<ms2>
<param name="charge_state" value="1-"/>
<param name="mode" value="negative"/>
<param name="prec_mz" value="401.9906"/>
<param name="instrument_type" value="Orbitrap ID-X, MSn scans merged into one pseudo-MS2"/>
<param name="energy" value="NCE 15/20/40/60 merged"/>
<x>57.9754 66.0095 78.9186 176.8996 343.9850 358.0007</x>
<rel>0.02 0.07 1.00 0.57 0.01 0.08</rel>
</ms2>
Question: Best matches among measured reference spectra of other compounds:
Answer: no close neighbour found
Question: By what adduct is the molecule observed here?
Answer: [M-H]-
Question: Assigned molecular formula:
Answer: C17H14BrN3O2S
Question: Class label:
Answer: Triazoles
Question: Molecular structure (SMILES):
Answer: O=C(O)CSc1nnc(Br)n1-c1ccc(C2CC2)c2ccccc12
Question: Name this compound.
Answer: Lesinurad
